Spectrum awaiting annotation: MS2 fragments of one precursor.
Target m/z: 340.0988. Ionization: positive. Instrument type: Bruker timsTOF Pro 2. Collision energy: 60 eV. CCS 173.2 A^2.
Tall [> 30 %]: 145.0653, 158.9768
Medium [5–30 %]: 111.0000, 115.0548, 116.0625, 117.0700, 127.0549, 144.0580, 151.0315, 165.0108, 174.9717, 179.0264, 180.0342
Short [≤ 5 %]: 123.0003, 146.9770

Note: [M+H]+ assumed; M = 340.0988 - 1.0073 = 339.0915 Da.
Mass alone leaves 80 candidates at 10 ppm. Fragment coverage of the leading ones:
C13H18N5O2PS -1.1 ppm, 100%
C10H16F2N5O4P +2.1 ppm, 100%
C16H19Cl2N3O +3.0 ppm, 100%
Result: C16H19Cl2N3O (+3.0 ppm, RDBE 8). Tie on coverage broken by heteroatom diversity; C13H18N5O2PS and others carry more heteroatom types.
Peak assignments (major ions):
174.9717 C7H5Cl2O+, loss of C9H15N3
165.0108 C9H6ClO+, loss of C7H14ClN3
158.9768 C7H5Cl2+, loss of C9H15N3O
151.0315 C9H8Cl+, loss of C7H12ClN3O
145.0653 C10H9O+, loss of C6H11Cl2N3
Fragment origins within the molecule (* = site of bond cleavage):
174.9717 *COc1c(*)ccc(Cl)c1Cl
Structure: CC(Cn1cccn1)NC1CCCOc2c1ccc(Cl)c2Cl (C16H19Cl2N3O).
